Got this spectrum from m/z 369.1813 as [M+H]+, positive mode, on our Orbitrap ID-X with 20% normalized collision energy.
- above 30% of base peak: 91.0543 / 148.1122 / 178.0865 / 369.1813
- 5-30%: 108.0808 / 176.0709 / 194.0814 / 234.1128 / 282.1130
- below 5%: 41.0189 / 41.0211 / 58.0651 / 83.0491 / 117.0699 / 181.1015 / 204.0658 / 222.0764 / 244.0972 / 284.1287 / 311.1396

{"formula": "C21H24N2O4", "smiles": "CC1(C)OC(C(=O)NCc2ccccc2)C(C(=O)NCc2ccccc2)O1"}
